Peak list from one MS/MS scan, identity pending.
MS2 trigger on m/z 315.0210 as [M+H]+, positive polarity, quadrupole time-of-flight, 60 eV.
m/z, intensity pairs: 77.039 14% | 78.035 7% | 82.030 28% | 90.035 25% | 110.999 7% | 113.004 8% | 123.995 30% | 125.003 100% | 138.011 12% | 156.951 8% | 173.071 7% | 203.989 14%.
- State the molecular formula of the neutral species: C12H11ClN2O4S
- Structural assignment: Cc1cc(C(=O)Nc2ccc(Cl)c(S(C)(=O)=O)c2)on1
